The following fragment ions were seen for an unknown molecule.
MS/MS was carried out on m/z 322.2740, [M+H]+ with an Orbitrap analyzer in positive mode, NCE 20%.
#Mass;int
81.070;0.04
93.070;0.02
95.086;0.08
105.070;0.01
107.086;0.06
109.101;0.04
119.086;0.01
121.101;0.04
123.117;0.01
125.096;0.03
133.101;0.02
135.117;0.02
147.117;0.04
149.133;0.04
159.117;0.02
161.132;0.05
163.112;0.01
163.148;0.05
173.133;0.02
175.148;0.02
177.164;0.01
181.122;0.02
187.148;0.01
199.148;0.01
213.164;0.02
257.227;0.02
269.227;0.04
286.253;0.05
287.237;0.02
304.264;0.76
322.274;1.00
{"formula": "C20H35NO2", "smiles": "C=C1CCC2C(CN)C(C3(C)CCC(O)CC3CO)CCC12C", "name": "rosiptor"}
